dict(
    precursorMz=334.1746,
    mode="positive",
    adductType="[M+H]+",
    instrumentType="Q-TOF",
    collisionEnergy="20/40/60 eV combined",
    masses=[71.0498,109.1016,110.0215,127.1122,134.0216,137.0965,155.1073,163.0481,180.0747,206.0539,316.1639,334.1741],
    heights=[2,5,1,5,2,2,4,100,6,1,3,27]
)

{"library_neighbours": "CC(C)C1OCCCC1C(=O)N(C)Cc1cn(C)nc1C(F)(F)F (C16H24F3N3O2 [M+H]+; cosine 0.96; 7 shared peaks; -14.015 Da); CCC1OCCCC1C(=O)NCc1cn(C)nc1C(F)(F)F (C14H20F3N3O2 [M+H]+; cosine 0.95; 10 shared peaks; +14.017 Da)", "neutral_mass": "333.1664", "formula": "C15H22F3N3O2", "fragments": "316.1639 C15H21F3N3O+, 180.0747 C6H9F3N3+, 163.0481 C6H6F3N2+, 155.1073 C9H15O2+, 127.1122 C8H15O+, 109.1016 C8H13+", "neutral_losses": "H2O (water) to 316.1639", "rdbe": "5", "groups": "amide, pyrazole, trifluoromethyl", "smiles": "C1COC(C(C)C)C(C(=O)NCc2cn(C)nc2C(F)(F)F)C1"}
